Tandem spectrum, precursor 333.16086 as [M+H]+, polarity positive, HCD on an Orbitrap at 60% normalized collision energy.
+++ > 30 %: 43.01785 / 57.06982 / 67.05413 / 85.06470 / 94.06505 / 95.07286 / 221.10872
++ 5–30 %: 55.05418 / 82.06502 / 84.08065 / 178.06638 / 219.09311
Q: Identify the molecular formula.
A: C18H21FN2O3
Q: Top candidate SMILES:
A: O=C(C1CCCOC1)N1CCC(c2noc3cc(F)ccc23)CC1
